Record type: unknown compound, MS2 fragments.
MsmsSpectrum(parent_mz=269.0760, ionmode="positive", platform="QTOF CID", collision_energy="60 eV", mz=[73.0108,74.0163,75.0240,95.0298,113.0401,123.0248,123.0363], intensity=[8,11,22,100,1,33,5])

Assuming [M+H]+, what neutral mass results? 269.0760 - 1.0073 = 268.0687 Da.
31 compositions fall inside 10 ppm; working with C12H13FN2O2S (+2.0 ppm; RDBE 7).
Interpretation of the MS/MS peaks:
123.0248 C7H4FO+, loss of C5H10N2OS
95.0298 C6H4F+, loss of C6H10N2O2S
73.0108 C3H5S+, loss of C9H9FN2O2
It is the C12H13FN2O2S compound drawn as O=C(CNC(=O)c1ccc(F)cc1)NC1CSC1.
